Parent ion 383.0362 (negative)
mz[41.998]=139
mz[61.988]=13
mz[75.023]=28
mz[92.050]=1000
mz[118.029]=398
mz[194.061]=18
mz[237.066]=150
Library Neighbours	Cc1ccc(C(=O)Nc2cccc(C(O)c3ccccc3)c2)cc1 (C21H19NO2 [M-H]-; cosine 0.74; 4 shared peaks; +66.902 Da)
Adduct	[M-H]-
Neutral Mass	384.0432
Formula	C20H14Cl2N2O2
Precursor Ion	C20H13Cl2N2O2-
Fragments	237.066 C14H9N2O2-, 118.029 C7H4NO-, 92.050 C6H6N-, 41.998 CNO-
Diagnostic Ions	41.998 = cyanate
Groups	amide; benzene ring; aryl chloride
Smiles	C(=O)(Nc1ccccc1)c1ccc(NC(=O)c2ccc(Cl)cc2Cl)cc1
Instrument	Orbitrap ID-X
Collision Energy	NCE 60
